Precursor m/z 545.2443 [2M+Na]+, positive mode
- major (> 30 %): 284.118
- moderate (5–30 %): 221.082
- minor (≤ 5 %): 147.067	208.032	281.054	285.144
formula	C14H16FN3O
instrument	Bruker timsTOF Pro 2
collision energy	40 eV
ccs	225.7
